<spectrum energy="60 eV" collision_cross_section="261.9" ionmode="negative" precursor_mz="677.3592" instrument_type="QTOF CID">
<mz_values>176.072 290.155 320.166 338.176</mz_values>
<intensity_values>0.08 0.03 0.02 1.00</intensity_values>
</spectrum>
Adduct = [2M-H]-
Neutral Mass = 339.1834
Formula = C21H25NO3
Fragments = 338.176 C21H24NO3-, 290.155 C20H20NO-, 176.072 C10H10NO2-
Groups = amide; phenol; benzene ring
Smiles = CC(C)c1ccc(O)c(NC(=O)c2cccc(C3CCCOC3)c2)c1
